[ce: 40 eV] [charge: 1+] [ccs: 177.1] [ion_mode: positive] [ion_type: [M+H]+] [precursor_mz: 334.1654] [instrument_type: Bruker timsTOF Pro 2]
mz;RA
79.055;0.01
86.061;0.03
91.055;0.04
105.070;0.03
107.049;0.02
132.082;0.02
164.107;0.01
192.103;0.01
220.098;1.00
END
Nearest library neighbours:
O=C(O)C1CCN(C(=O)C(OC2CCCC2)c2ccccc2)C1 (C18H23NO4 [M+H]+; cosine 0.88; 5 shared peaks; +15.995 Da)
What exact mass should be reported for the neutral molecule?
333.1576
Which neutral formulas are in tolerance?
C18H23NO5 (+1.5 ppm), C11H26ClF2N5S (+4.7 ppm), C16H20FN5O2 (-5.9 ppm), C8H25Cl2N9O (+6.6 ppm); 37 CHNOPSFCl formulas within 10 ppm
Top-ranked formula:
C18H23NO5
Q: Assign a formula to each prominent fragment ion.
220.098 C12H14NO3+; 91.055 C7H7+; 86.061 C4H8NO+
Any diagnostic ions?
91.055 = benzyl/tropylium
Sum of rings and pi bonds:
8
Detected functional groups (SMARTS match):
carboxylic acid; amide; benzene ring; morpholine
Compound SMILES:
O=C(O)C1CN(C(=O)C(OC2CCCC2)c2ccccc2)CCO1
